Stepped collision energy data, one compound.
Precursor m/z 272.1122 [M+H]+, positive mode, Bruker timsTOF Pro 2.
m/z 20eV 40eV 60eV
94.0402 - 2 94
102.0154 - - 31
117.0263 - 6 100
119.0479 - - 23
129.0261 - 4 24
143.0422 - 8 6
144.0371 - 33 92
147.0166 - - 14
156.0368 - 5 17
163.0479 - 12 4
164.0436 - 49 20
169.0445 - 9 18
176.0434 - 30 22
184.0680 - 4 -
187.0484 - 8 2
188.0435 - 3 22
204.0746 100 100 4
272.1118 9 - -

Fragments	204.0746 C8H9F3N3+; 188.0435 C7H5F3N3+; 176.0434 C6H5F3N3+; 169.0445 C7H5F2N3+; 164.0436 C5H5F3N3+; 156.0368 C6H4F2N3+; 147.0166 C5H2F3N2+; 144.0371 C5H4F2N3+
Formula	C11H12F3N5
Smiles	FC(F)(F)c1ccnc(NC(C)Cn2cccn2)n1
